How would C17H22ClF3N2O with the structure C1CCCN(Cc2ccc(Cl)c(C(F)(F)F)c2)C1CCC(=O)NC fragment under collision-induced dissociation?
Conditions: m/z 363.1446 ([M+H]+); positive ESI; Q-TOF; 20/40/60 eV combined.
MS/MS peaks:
mz,intensity
138.028,22
138.092,53
143.006,63
158.034,110
193.003,999
222.029,23
332.103,26
363.146,837
Ion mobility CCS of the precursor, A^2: 176.9
